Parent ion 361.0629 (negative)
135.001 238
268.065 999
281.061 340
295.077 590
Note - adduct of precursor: [M+Cl]-. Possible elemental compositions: C17H15ClN4O (+0.2 ppm), C17H14F4O2 (+1.6 ppm), C9H19ClN6O3S (+2.2 ppm); 38 CHNOPSFCl formulas within 5 ppm. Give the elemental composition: C17H15ClN4O. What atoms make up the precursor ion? C17H15Cl2N4O-. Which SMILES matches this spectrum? c1cc(Cl)ccc1-c1nnc(-c2ccccc2)nc1NCCO. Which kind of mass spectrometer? Orbitrap ID-X. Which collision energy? NCE 60.
